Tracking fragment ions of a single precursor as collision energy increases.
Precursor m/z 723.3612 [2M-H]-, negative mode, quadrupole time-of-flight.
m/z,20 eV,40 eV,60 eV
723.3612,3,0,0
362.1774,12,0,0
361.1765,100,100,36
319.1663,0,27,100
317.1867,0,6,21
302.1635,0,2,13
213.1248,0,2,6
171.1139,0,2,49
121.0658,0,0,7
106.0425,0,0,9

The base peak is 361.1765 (C19H25N2O5-) when the collision energy is low and 319.1663 (C17H23N2O4-) when it is high.
Question: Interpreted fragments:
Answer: 361.1765 C19H25N2O5-, 319.1663 C17H23N2O4-, 317.1867 C18H25N2O3-, 171.1139 C8H15N2O2-
Question: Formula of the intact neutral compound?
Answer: C19H26N2O5
Question: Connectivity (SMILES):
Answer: C(C(=O)O)N(C(C)=O)C1CCCN(C(=O)Cc2ccccc2OC)CC1
